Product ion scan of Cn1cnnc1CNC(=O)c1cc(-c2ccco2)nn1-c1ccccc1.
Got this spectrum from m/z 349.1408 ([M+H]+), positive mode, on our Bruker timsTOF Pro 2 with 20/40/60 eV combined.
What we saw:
96.0565 | 11 / 106.0295 | 7 / 116.0521 | 4 / 127.0553 | 6 / 129.0702 | 3 / 154.0660 | 16 / 179.0611 | 12 / 181.0765 | 7 / 237.0666 | 100 / 331.1309 | 4 / 349.1418 | 65
Collision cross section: 190.7
